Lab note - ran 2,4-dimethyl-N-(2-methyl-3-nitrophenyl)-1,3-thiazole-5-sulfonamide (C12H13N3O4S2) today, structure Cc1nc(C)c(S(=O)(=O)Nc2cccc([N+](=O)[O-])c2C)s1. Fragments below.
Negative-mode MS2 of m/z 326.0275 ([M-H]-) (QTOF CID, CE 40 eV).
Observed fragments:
above 30% of base peak | 70.9970 / 112.0232
5-30% | 111.0156 / 151.0515 / 175.9843 / 308.0165
below 5% | 69.9890 / 203.0270 / 326.0256
Ion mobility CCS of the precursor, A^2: 169.3
